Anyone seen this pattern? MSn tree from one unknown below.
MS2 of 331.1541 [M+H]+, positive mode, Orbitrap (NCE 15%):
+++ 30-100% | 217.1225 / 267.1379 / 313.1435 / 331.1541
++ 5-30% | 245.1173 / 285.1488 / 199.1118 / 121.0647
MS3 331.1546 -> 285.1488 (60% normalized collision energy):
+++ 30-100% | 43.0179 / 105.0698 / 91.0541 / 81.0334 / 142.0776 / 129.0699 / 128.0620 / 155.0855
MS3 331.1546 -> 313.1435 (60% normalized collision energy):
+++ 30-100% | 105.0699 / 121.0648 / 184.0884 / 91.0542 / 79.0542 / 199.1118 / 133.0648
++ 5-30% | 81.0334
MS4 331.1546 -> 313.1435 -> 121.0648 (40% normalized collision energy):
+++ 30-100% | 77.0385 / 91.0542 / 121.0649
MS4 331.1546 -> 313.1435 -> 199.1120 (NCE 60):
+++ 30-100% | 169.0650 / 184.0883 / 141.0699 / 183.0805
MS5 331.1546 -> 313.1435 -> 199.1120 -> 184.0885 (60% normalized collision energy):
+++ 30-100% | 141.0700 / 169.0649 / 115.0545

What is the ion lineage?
C19H23O5+ -(CH2O2)-> C18H21O3+
C19H23O5+ -(H2O)-> C19H21O4+ -(C11H12O3)-> C8H9O+
C19H23O5+ -(H2O)-> C19H21O4+ -(C5H6O3)-> C14H15O+ -(CH3)-> C13H12O+
- Which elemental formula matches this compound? C19H22O5
- Proposed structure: CC1=CC(=O)CC2C1(O)CCC(C)C21CC(c2ccoc2)OC1=O
- What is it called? 5'-(furan-3-yl)-4a-hydroxy-4,7-dimethylspiro[5,6,7,8a-tetrahydro-1H-naphthalene-8,3'-oxolane]-2,2'-dione
- Source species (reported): Croton schiedeanus
